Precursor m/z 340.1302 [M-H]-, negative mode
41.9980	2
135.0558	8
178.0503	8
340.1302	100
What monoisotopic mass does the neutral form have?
341.1376
Formula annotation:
C18H19N3O4
Report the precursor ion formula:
C18H18N3O4-
Give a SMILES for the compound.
N(CCNC(=O)c1ccc(C)nc1)C(=O)c1ccc2c(c1)OCCO2
What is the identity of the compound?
N-{2-[(2,3-dihydro-1,4-benzodioxin-6-ylcarbonyl)amino]ethyl}-6-methylpyridine-3-carboxamide
Which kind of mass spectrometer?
Orbitrap ID-X
CE:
20% (normalized)
